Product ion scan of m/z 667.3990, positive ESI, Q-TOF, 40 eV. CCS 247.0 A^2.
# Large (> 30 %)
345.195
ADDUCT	[2M+Na]+
NEUTRAL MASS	322.2045
FORMULA	C21H26N2O
